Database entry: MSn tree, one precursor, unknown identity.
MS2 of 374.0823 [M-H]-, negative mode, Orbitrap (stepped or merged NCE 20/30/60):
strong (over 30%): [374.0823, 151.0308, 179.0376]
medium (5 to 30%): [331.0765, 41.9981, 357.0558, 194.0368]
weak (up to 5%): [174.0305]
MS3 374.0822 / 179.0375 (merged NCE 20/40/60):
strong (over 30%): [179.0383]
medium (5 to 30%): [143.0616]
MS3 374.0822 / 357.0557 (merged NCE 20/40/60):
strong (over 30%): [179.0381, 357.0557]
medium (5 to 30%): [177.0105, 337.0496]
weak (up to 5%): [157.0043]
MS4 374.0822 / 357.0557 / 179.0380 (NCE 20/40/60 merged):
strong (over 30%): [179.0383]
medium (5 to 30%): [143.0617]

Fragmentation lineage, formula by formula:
C17H14ClFN5O2-, minus H3N gives C17H11ClFN4O2-, minus C8H3FN2O2 gives C9H8ClN2-
Question: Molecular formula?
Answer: C17H15ClFN5O2
Question: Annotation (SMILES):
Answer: CCc1nc2ccc(Cl)cn2c1C(=O)Nc1ccc(F)c(NC(N)=O)c1
